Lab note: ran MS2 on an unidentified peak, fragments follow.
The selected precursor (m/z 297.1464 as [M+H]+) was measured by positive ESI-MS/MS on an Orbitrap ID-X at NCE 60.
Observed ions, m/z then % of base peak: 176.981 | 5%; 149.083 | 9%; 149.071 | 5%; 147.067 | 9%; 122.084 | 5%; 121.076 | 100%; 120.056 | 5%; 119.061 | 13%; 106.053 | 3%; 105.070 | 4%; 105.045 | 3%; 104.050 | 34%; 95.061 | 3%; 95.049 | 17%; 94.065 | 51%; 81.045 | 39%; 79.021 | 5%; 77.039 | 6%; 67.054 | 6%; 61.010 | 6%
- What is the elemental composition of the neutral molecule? C15H16N6O
- What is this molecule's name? N-{3-methyl-1H-pyrazolo[3,4-b]pyridin-5-yl}-5H,6H,7H,8H-imidazo[1,5-a]pyridine-7-carboxamide
- Structural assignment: Cc1[nH]nc2ncc(NC(=O)C3CCn4cncc4C3)cc12
